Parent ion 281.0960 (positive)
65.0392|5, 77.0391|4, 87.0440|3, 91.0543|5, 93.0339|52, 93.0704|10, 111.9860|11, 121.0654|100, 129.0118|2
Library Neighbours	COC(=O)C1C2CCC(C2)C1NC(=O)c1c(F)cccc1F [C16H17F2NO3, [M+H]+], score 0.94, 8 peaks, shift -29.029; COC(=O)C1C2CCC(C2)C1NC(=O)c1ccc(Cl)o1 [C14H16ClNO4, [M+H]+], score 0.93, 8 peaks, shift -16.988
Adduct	[M+H]+
Formula	C13H16N2O3S
Smiles	COC(=O)C1C2CCC(C2)C1NC(=O)c1cscn1
Instrument	Bruker timsTOF Pro 2
Collision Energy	40 eV
Ccs	159.5
